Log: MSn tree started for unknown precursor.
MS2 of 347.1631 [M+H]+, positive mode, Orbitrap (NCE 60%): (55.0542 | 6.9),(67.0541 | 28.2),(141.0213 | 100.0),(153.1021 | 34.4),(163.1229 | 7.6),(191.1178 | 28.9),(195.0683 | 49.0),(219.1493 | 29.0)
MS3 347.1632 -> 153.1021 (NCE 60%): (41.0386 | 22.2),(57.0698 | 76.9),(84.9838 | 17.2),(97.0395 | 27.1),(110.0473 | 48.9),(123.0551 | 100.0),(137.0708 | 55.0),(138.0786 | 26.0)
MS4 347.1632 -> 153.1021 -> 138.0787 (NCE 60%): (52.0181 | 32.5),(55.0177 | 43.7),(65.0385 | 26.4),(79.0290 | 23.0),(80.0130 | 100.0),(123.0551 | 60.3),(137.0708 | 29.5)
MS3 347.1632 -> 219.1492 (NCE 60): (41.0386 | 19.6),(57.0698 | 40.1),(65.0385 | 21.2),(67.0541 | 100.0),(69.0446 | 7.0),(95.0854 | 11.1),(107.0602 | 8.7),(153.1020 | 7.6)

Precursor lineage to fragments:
C18H24ClN4O+ -(C10H11ClN2)-> C8H13N2O+ -(CH3)-> C7H10N2O+
C18H24ClN4O+ -(C5H5ClN2)-> C13H19N2O+
FORMULA	C18H23ClN4O
SMILES	CC(C)(C)c1ccc(=O)n(C2CCN(c3ccncc3Cl)CC2)n1
